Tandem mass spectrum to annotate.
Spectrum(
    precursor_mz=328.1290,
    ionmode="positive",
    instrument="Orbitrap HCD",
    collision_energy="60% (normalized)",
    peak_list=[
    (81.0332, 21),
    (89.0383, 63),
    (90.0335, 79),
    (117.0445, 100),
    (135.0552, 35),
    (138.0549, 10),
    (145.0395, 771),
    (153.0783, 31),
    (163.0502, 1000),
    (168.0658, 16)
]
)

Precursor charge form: [M+H]+
So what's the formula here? C17H17N3O4
In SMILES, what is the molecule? COc1cc(NC(=O)c2n[nH]c3ccccc23)cc(OC)c1OC
